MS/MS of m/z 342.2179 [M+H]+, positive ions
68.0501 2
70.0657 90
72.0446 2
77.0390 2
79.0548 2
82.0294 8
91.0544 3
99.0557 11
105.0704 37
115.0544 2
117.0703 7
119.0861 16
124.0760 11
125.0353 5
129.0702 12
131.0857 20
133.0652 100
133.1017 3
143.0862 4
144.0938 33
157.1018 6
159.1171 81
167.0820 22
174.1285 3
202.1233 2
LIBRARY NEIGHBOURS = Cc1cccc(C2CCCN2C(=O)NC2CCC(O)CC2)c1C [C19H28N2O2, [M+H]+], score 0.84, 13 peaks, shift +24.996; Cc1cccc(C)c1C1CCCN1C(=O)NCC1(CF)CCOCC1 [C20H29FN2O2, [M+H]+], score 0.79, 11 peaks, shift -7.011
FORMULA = C20H27N3O2
FRAGMENTS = 167.0820 C8H11N2O2+; 159.1171 C12H15+; 144.0938 C11H12+; 105.0704 C8H9+; 70.0657 C4H8N+
DIAGNOSTIC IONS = 70.0657 = pyrrolinium (proline/pyrrolidine immonium)
GROUPS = urea; benzene ring; pyrrolidine
SMILES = Cc1ccc(C)c(C2CCCN2C(=O)NCc2cc(C(C)C)no2)c1
INSTRUMENT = Bruker timsTOF Pro 2
COLLISION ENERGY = 40 eV
CCS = 186.7
